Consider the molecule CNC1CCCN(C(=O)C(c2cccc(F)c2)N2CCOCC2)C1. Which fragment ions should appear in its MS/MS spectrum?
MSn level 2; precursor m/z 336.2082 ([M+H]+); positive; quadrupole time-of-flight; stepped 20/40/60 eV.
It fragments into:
1) 84.082:2%
2) 103.055:8%
3) 109.046:6%
4) 123.061:8%
5) 135.049:3%
6) 150.072:4%
7) 194.098:100%
8) 249.141:4%
9) 336.209:33%
CCS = 176.2
